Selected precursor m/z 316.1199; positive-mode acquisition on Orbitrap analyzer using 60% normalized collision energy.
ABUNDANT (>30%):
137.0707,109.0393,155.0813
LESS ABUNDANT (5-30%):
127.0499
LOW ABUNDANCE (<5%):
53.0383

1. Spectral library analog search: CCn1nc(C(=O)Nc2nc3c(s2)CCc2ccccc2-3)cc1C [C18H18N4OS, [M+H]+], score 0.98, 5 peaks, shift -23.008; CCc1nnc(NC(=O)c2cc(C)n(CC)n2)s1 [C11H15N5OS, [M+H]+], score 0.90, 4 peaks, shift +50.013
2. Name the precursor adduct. [M+H]+
3. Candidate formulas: C15H14FN5O2 (-1.7 ppm), C14H18FNO6 (+2.6 ppm), C12H20F3NO3S (+3.3 ppm), C18H21NS2 (+3.4 ppm), C10H17N7O3S (+4.0 ppm); 23 CHNOPSFCl formulas within 5 ppm
4. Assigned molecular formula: C15H14FN5O2
5. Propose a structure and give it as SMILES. CCn1nc(C(=O)Nc2nnc(-c3ccc(F)cc3)o2)cc1C
